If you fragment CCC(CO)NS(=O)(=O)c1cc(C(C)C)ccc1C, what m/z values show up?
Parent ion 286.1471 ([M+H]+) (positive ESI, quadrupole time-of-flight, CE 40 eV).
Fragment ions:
- m/z = 77.039 height = 27
- m/z = 79.054 height = 51
- m/z = 91.055 height = 447
- m/z = 93.071 height = 107
- m/z = 103.056 height = 77
- m/z = 105.071 height = 999
- m/z = 115.055 height = 61
- m/z = 117.071 height = 154
- m/z = 118.079 height = 175
- m/z = 131.086 height = 73
- m/z = 133.102 height = 770
- m/z = 155.015 height = 25
